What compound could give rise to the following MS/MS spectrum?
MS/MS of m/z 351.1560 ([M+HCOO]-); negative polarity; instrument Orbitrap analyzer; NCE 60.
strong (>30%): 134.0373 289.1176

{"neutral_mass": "306.1580", "precursor_ion": "C17H23N2O6-", "fragments": "134.0373 C8H6O2-", "formula": "C16H22N2O4", "rdbe": "7", "class": "Cinnamic acids and derivatives / Hydroxycinnamic acids and derivatives", "groups": "amide, phenol, methoxy, benzene ring", "smiles": "COc1cc(C=CC(=O)NCCCCNC(C)=O)ccc1O"}
